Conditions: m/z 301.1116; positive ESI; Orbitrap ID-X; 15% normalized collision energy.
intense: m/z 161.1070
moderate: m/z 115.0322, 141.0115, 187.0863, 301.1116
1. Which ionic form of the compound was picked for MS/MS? [M+H]+
2. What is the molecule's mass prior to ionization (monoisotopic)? 300.1045
3. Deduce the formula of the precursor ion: C15H17N4OS+
4. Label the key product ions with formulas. 187.0863 C11H11N2O+, 161.1070 C10H13N2+, 141.0115 C5H5N2OS+, 115.0322 C4H7N2S+
5. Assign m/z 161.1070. C10H13N2+
6. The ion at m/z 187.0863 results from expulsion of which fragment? C4H6N2S
7. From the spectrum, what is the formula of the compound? C15H16N4OS
8. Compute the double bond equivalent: 10
9. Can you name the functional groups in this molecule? urea, benzene ring, indole, thiazole
10. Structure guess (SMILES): O=C(Nc1nc(C)cs1)Nc1cn(CC)c2ccccc12
